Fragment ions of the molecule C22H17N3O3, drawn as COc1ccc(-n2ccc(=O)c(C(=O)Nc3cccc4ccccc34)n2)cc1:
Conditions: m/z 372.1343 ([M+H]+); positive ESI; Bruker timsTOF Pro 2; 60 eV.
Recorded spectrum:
# MZ,Abundance
201.066,0.100
179.061,1.000
174.055,0.140
160.039,0.093
159.032,0.116
158.048,0.625
147.068,0.329
146.060,0.438
142.053,0.366
141.045,0.095
132.045,0.937
131.037,0.128
130.053,0.488
129.045,0.113
127.055,0.437
116.050,0.193
104.050,0.252
103.042,0.119
92.026,0.101
77.039,0.231
Collision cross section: 191.5
